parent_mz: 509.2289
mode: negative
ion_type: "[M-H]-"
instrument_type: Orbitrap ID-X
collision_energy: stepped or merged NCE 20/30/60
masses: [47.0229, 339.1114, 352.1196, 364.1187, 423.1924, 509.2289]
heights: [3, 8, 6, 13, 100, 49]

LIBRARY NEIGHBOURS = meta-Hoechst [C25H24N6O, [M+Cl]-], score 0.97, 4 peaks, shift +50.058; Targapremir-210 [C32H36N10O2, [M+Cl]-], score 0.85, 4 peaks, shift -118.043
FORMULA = C29H30N6O3
FRAGMENTS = 423.1924 C25H23N6O-; 364.1187 C22H14N5O-; 352.1196 C21H14N5O-
RDBE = 18
SMILES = O=C(O)CCCOc1cccc(-c2nc3ccc(-c4nc5ccc(N6CCN(C)CC6)cc5[nH]4)cc3[nH]2)c1
